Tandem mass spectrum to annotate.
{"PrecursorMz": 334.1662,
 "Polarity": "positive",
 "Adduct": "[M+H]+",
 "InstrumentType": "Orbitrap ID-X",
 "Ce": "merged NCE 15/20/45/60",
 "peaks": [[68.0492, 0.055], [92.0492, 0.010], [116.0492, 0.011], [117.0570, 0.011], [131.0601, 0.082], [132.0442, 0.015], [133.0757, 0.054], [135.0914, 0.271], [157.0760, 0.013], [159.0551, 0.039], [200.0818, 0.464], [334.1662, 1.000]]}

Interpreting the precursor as [M+H]+ gives M = 334.1662 - 1.0073, i.e. 333.1589 Da.
Within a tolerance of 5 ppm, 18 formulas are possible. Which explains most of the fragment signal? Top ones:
C19H19N5O -0.1 ppm, 100%
C11H21ClFN9 -1.0 ppm, 90%
C16H20FN5O2 -3.5 ppm, 100%
C8H22ClF2N9O -4.4 ppm, 49%
Equal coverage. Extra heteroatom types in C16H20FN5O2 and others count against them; C19H19N5O stands (-0.1 ppm, RDBE 13).
Peak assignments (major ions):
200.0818 C11H10N3O+, loss of C8H10N2
159.0551 C9H7N2O+, loss of C10H13N3
135.0914 C8H11N2+, loss of C11H9N3O
133.0757 C8H9N2+, loss of C11H11N3O
131.0601 C8H7N2+, loss of C11H13N3O
These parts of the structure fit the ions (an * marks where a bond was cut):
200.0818 *C(=O)Nc1cc(C)nn1-c1ccccc1
159.0551 *C(=O)c1cc(C)nc(C2CC2)n1
135.0914 *c1cc(C)nc(C2CC2)n1
133.0757 *c1cc(C)nc(C2CC2)n1
Result: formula C19H19N5O, SMILES Cc1cc(C(=O)Nc2cc(C)nn2-c2ccccc2)nc(C2CC2)n1
